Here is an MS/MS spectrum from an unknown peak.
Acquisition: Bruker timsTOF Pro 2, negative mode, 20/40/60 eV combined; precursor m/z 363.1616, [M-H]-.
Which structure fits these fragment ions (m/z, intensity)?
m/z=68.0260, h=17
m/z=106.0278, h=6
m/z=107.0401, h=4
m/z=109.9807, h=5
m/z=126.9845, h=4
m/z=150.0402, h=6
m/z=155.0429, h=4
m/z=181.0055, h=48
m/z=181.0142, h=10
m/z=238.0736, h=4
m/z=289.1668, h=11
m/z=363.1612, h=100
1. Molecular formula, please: C16H24N6O2S
2. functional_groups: amide; thioether
3. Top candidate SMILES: n1nc(Cn2cncn2)oc1SC(C(=O)NC1CCCCC1)C(C)C
4. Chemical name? N-cyclohexyl-3-methyl-2-({5-[(1H-1,2,4-triazol-1-yl)methyl]-1,3,4-oxadiazol-2-yl}sulfanyl)butanamide
